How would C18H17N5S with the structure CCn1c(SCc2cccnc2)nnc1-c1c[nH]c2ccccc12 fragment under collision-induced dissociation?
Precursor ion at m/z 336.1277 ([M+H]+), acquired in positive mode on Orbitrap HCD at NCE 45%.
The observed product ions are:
Peak m/z;height;assignment
92.0494;0.240;C6H6N+
124.0215;0.275;C6H6NS+
185.0822;0.266;C10H9N4+
213.1135;0.474;C12H13N4+
216.0465;0.547;C10H8N4S+
229.0543;0.082;C11H9N4S+
243.0697;1.000;C12H11N4S+
244.0776;0.189;C12H12N4S+
